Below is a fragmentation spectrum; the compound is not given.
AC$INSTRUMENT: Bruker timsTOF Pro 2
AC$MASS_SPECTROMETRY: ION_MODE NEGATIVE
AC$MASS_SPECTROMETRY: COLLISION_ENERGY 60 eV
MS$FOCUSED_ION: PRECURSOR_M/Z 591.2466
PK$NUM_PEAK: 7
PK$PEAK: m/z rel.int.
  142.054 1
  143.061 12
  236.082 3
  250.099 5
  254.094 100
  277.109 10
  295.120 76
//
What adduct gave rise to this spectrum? [2M-H]-
Suggest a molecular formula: C16H16N4O2
Library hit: 2-[3-hydroxy-1-(3-phenyl-1H-pyrazole-4-carbonyl)pyrrolidin-3-yl]acetonitrile
SMILES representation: N#CCC1(O)CCN(C(=O)c2c[nH]nc2-c2ccccc2)C1
